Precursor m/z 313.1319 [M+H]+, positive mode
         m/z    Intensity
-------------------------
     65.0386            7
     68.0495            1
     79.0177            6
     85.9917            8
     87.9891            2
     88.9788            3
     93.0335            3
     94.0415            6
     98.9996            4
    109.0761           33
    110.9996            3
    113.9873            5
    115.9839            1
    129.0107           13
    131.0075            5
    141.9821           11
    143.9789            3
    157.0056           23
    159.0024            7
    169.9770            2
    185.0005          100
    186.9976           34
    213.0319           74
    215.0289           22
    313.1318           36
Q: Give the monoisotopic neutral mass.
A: 312.1241
Q: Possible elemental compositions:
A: C15H21ClN2O3 (+1.8 ppm), C13H26ClO4P (-3.5 ppm), C11H14F2N8O (-4.0 ppm), C12H25ClN2O3S (-9.0 ppm), C13H20ClF3N2O (+9.6 ppm); 41 CHNOPSFCl formulas within 10 ppm
Q: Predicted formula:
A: C15H21ClN2O3
Q: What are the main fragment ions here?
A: 213.0319 C10H10ClO3+; 185.0005 C8H6ClO3+; 109.0761 C6H9N2+
Q: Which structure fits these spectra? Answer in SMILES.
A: CCOc1c(Cl)cc(C(=O)N2CCC(CN)C2)cc1OC
Q: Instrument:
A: Bruker timsTOF Pro 2
Q: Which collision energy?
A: stepped 20/40/60 eV
Q: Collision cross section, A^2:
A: 179.0
